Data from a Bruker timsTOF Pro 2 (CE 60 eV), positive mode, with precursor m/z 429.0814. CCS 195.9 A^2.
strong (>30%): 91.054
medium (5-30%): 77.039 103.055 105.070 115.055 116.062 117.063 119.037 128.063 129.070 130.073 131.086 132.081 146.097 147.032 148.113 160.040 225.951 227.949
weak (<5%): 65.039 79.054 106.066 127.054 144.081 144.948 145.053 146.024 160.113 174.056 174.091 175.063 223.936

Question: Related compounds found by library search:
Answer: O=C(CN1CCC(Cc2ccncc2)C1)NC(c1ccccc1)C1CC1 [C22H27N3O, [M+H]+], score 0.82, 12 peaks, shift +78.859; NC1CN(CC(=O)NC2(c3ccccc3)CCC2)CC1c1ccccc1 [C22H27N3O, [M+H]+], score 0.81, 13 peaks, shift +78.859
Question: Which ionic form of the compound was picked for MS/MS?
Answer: [M+H]+
Question: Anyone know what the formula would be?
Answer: C21H21BrN2O3
Question: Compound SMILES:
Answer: N#Cc1cc(Br)c(OCC(=O)NCC2(c3ccccc3)CC2)c(OCC)c1
